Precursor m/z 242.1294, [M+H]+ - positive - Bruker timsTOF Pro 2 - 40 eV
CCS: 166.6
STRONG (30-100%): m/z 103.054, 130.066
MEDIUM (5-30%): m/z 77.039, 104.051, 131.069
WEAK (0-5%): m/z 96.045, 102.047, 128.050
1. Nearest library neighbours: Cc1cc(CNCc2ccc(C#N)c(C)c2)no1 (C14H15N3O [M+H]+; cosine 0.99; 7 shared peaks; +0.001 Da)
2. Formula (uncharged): C14H15N3O
3. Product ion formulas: 130.066 C9H8N+; 128.050 C9H6N+; 104.051 C7H6N+; 103.054 C8H7+; 77.039 C6H5+
4. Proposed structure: c1cc(C#N)c(C)cc1CNCc1cc(C)no1
5. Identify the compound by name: 2-methyl-4-({[(3-methyl-1,2-oxazol-5-yl)methyl]amino}methyl)benzonitrile
